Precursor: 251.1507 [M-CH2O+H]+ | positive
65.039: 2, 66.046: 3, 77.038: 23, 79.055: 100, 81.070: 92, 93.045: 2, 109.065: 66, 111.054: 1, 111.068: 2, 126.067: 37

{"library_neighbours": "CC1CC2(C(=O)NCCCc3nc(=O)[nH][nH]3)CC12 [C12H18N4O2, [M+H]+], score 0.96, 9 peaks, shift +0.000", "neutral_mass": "280.1535", "formula": "C13H20N4O3", "rdbe": "6", "smiles": "O=C(O)CCC1CCCN(C(=O)CCn2cncn2)C1", "instrument": "Bruker timsTOF Pro 2", "collision_energy": "40 eV", "ccs": "162.8"}
